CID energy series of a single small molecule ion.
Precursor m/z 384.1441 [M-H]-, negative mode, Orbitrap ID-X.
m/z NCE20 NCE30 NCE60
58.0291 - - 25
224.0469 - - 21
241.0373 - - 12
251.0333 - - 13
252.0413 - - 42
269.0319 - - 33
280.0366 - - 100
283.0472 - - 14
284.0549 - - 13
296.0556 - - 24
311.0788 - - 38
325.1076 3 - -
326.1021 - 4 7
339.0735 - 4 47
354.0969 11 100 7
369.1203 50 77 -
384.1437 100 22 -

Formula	C21H23NO6
Smiles	COc1c(O)cc2c(c1OC)-c1ccc(OC)c(=O)cc1C(NC(C)=O)CC2
Name	3-Desmethylcolchicine
Main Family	Colchicaceae
